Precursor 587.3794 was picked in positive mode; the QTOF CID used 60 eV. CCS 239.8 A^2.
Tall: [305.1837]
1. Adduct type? [2M+Na]+
2. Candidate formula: C15H26N2O3
3. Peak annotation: 305.1837 C15H26N2NaO3+
